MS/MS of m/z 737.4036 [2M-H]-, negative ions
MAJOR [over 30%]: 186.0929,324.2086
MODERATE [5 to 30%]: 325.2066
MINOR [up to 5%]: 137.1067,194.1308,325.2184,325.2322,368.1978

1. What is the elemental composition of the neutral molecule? C21H27N3O3
2. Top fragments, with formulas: 368.1978 C21H26N3O3-; 324.2086 C20H26N3O-; 194.1308 C10H16N3O-; 186.0929 C12H12NO-; 137.1067 C8H13N2-
3. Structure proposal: CCC(CC)n1nccc1C(=O)N1CCC(C(=O)O)(c2ccccc2)CC1
4. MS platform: Bruker timsTOF Pro 2
5. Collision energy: 40 eV
6. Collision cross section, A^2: 279.4
